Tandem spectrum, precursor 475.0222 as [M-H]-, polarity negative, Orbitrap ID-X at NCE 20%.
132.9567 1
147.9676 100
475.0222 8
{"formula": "C16H14F6N2O4S2", "groups": "sulfonamide, benzene ring, trifluoromethyl", "smiles": "O=S(=O)(NC(c1ccccc1)C(NS(=O)(=O)C(F)(F)F)c1ccccc1)C(F)(F)F"}
